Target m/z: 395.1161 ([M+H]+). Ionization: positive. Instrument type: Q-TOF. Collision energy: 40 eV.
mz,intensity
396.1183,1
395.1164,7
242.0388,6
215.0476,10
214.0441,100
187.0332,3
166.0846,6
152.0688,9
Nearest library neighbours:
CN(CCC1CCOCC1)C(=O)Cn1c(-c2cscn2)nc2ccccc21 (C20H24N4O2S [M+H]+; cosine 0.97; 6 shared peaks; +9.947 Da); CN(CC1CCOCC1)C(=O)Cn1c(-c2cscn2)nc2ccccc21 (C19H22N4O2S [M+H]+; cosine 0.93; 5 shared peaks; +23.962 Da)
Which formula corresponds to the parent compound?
C18H17F3N4OS
What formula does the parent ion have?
C18H18F3N4OS+
Key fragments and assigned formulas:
242.0388 C12H8N3OS+, 166.0846 C7H11F3N+, 152.0688 C6H9F3N+
Q: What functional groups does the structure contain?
amide, benzene ring, piperidine, imidazole, thiazole, trifluoromethyl
Structure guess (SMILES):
O=C(Cn1c(-c2cscn2)nc2ccccc21)N1CCCC(C(F)(F)F)C1
